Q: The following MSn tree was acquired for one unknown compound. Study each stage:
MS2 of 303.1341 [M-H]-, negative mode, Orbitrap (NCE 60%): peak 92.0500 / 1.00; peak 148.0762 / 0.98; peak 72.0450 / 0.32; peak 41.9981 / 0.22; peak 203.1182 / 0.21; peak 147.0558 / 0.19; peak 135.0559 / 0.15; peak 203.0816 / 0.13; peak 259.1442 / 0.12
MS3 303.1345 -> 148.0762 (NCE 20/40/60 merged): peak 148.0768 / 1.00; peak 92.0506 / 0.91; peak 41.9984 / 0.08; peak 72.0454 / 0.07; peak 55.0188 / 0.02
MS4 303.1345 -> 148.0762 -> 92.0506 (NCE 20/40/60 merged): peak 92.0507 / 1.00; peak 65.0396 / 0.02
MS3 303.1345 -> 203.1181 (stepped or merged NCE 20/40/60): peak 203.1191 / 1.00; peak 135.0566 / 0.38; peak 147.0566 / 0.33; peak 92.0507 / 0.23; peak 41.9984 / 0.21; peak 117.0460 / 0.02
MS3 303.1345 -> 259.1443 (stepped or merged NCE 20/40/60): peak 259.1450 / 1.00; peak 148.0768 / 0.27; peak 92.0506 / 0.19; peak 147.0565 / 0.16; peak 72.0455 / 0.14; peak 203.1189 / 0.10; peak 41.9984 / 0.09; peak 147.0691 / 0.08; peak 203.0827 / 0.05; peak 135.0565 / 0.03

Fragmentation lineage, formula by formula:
C16H19N2O4- -(C7H9NO3)-> C9H10NO- -(C3H4O)-> C6H6N-
C16H19N2O4- -(C4H4O3)-> C12H15N2O-
C16H19N2O4- -(CO2)-> C15H19N2O2-
Q: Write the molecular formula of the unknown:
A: C16H20N2O4
Q: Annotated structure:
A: c1c(NC(=O)CC)cccc1C(=O)N1CCCC(C(=O)O)C1
